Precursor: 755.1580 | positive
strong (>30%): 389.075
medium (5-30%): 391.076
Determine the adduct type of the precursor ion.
[2M+Na]+
Determine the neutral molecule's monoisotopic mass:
366.0850
Formula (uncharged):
C17H16F2N2O3S
Which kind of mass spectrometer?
Bruker timsTOF Pro 2
Energy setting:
20 eV
CCS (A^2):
255.1
